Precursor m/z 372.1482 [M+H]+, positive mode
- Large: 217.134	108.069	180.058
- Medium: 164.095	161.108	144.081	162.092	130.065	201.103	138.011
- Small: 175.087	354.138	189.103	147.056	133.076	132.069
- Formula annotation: C20H22ClN3O2
- Main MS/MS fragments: 217.134 C13H17N2O+; 180.058 C10H11ClN+; 161.108 C10H13N2+; 144.081 C10H10N+; 108.069 C6H8N2+
- Enter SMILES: CCC(=O)Nc1ccc(NC2CCCN(c3ccccc3Cl)C2=O)cc1
- MS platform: Bruker timsTOF Pro 2
- Which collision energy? 40 eV
- Collision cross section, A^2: 196.0
